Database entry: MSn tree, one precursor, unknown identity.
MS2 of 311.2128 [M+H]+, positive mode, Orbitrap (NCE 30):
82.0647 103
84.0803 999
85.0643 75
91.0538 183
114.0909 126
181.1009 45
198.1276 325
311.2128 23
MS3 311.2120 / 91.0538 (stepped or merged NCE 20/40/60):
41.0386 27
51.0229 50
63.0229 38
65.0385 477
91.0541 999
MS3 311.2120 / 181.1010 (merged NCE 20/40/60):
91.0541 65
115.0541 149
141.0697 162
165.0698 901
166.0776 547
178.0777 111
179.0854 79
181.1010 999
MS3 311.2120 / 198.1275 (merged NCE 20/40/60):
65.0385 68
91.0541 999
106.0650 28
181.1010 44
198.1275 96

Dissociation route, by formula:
C20H27N2O+, minus C13H20N2O gives C7H7+
C20H27N2O+, minus C6H14N2O gives C14H13+
C20H27N2O+, minus C6H11NO gives C14H16N+
formula: C20H26N2O
smiles: O(C)C1CNCCC1N(Cc1ccccc1)Cc1ccccc1
